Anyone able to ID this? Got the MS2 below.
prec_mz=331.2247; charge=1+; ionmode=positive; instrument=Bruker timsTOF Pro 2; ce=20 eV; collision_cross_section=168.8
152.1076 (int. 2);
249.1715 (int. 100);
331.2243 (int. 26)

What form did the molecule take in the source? [M+H]+. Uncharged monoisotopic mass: 330.2168. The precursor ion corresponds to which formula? C17H27N6O+. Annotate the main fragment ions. 249.1715 C13H21N4O+. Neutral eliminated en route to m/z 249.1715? C4H6N2. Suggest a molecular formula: C17H26N6O. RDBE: 8. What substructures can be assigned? amide; piperidine; imidazole. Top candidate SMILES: Cc1nc(C)n(C2CCCN(C(=O)CCCn3ccnc3C)C2)n1.
